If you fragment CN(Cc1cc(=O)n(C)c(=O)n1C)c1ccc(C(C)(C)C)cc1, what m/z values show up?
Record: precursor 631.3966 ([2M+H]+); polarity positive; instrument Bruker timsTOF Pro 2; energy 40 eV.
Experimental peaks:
148.112 [6]
163.138 [6]
176.144 [2]
260.140 [38]
316.203 [100]
